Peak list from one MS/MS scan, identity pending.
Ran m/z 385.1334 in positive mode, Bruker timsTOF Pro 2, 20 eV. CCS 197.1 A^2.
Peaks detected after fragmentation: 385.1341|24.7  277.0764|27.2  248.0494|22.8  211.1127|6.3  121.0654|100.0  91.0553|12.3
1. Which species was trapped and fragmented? [M+H]+
2. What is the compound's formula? C19H20N4O3S
3. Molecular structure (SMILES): COc1ccc(CNC(=O)CSc2n[nH]c(=O)n2Cc2ccccc2)cc1
